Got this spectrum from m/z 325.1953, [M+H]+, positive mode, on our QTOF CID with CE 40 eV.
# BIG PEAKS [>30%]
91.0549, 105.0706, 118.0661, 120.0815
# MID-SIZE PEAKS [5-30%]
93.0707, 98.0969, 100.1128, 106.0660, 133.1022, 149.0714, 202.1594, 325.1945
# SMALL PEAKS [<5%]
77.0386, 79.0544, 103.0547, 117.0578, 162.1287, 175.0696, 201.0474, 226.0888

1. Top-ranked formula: C17H28N2O2S
2. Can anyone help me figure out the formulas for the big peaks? 120.0815 C8H10N+, 118.0661 C8H8N+, 105.0706 C8H9+, 93.0707 C7H9+, 91.0549 C7H7+
3. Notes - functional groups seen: tertiary amine; sulfonamide; benzene ring; piperidine
4. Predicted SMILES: CCCS(=O)(=O)NCc1ccccc1CN1CCCC(C)C1
